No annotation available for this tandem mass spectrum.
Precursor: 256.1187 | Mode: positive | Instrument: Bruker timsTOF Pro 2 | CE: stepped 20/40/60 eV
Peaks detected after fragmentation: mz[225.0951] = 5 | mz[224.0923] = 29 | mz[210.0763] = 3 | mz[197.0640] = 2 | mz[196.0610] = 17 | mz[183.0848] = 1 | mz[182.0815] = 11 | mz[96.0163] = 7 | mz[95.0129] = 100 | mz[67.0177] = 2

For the [M+H]+ case the neutral comes to 256.1187 - 1.0073 = 255.1114 Da.
Filtering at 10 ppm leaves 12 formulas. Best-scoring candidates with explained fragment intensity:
C12H17NO5 +2.9 ppm, 92%
C10H14FN5O2 -6.8 ppm, 58%
C11H18N3O2P -8.8 ppm, 58%
Result: C12H17NO5 explains the most MS/MS signal at +2.9 ppm, RDBE 5.
Assigned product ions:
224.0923 C11H14NO4+, loss of methanol (CH4O)
196.0610 C9H10NO4+, loss of C3H8O
182.0815 C9H12NO3+, loss of C3H6O2 (methyl acetate or propionic acid)
95.0129 C5H3O2+, loss of C7H15NO3
Fragmentation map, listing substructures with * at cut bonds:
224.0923 *CCN(CC(=O)OCC)C(=O)c1ccoc1
196.0610 *N(CC(=O)OCC)C(=O)c1ccoc1
182.0815 *CN(CCOC)C(=O)c1ccoc1
95.0129 *C(=O)c1ccoc1
Identified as O(C)CCN(CC(=O)OCC)C(=O)c1ccoc1 (molecular formula C12H17NO5).
